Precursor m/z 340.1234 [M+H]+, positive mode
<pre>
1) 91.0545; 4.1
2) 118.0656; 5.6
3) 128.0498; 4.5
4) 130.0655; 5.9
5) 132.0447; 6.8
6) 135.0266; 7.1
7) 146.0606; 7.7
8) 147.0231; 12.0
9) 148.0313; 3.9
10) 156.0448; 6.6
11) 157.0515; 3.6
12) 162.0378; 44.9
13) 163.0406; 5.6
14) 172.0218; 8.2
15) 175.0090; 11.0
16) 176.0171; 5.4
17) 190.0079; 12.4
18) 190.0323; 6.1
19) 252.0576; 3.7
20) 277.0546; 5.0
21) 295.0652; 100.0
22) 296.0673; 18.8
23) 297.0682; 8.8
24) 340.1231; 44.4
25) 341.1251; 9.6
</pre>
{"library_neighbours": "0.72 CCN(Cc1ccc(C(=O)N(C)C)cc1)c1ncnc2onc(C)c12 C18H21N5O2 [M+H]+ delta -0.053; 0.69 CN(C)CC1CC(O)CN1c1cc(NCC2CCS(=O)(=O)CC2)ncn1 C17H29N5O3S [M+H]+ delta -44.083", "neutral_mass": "339.1154", "candidate_formulas": "C17H17N5OS (+2.2 ppm), C7H21ClF2N7O2P (+3.0 ppm), C8H20F3N5O4S (-7.9 ppm), C21H19ClFN (-8.5 ppm), C10H22N5O4PS (+9.2 ppm); 63 CHNOPSFCl formulas within 10 ppm", "formula": "C17H17N5OS", "fragments": "295.0652 C15H11N4OS+, 190.0079 C8H4N3OS+, 175.0090 C7H3N4S+, 146.0606 C9H8NO+, 132.0447 C8H6NO+", "neutral_losses": "C2H7N (dimethylamine or ethylamine) to 295.0652", "groups": "amide, tertiary amine, benzene ring, thiazole", "smiles": "c1sc(-c2cnccn2)nc1C(=O)Nc1cccc(CN(C)C)c1", "instrument": "Bruker timsTOF Pro 2", "collision_energy": "20/40/60 eV combined", "ccs": "191.0"}
